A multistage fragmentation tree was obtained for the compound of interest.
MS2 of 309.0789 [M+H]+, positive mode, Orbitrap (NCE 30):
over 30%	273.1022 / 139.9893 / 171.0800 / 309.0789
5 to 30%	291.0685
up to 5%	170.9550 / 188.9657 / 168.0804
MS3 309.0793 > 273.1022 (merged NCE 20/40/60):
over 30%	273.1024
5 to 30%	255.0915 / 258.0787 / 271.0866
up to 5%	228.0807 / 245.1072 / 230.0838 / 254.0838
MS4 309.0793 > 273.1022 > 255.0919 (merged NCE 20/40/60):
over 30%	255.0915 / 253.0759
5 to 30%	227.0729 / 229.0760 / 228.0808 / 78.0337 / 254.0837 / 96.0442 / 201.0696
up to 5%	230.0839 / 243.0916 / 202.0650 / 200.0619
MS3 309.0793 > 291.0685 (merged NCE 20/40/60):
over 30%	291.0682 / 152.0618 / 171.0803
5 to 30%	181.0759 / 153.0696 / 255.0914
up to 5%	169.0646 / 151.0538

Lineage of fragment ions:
C18H14ClN2O+ -(ClH)-> C18H13N2O+ -(H2O)-> C18H11N2+
C18H14ClN2O+ -(H2O)-> C18H12ClN2+
Formula: C18H13ClN2O
Smiles: O=C(Nc1ccc2c3c(cccc13)CC2)c1cccnc1Cl
